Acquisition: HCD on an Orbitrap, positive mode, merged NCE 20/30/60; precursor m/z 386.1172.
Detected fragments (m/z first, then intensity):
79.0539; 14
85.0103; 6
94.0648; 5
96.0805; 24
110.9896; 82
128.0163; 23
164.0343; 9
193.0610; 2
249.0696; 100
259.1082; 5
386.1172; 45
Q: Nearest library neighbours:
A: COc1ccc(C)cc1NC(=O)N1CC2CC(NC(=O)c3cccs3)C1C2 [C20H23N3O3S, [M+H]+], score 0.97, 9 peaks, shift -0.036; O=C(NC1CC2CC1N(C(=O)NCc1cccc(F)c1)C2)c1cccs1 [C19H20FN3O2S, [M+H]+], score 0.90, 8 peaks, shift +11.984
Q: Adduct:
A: [M+H]+
Q: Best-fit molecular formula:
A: C19H19N3O4S
Q: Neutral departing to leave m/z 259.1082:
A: C5H5NOS
Q: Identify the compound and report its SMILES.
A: O=C(NC1CC2CC1N(C(=O)Nc1ccc3c(c1)OCO3)C2)c1cccs1
